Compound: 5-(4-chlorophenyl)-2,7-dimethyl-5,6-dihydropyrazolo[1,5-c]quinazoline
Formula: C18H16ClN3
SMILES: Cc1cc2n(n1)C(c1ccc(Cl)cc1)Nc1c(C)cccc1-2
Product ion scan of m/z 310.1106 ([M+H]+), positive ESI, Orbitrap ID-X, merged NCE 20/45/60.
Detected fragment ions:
- MAJOR: 310.1107 [C18H17ClN3+],198.1025 [C12H12N3+]
- MODERATE: 125.0151 [C7H6Cl+],184.0870 [C11H10N3+],171.0917 [C11H11N2+],185.0948 [C11H11N3+]
- MINOR: 293.0834 [C18H14ClN2+],269.0843,183.0791 [C11H9N3+],130.0650,257.1077 [C18H13N2+],172.0996 [C11H12N2+],207.1043,157.0758 [C10H9N2+],154.0650 [C11H8N+],258.1150 [C18H14N2+],242.0737,227.0498 [C14H10ClN+],254.0725,294.0815
